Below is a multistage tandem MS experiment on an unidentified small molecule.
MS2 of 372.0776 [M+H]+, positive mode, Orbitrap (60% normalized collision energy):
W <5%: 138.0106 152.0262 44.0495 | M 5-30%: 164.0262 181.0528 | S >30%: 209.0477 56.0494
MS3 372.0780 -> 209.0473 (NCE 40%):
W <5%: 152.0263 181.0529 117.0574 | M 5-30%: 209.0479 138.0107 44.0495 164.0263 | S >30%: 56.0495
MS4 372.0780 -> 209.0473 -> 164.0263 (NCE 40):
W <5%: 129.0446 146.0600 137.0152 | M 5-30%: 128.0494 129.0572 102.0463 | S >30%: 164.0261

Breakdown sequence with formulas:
C15H19ClN3O4S+ -(C5H9NO3S)-> C10H10ClN2O+ -(CH3NO)-> C9H7ClN+
1. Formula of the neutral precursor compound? C15H18ClN3O4S
2. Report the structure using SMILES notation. O=C(CN1CCN(c2cccc(Cl)c2)C1=O)NC1CCS(=O)(=O)C1
